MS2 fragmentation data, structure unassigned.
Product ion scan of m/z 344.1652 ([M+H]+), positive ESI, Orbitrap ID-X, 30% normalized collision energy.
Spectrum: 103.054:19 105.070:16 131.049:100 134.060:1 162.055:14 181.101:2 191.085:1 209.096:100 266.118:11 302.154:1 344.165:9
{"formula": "C23H21NO2", "smiles": "CC(=O)c1cccc(NC(=O)c2ccccc2CCc2ccccc2)c1"}
